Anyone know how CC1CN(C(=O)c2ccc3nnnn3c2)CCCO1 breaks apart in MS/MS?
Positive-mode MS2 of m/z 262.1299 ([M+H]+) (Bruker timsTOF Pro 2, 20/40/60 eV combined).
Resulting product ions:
strong (>30%): 84.045 [C4H6NO+] 112.077 [C6H10NO+] 119.025 121.041
medium (5-30%): 91.030 93.046 107.061 114.092 [C6H12NO+] 140.071 [C7H10NO2+] 190.098 206.130 262.131 [C12H16N5O2+]
Collision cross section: 162.6
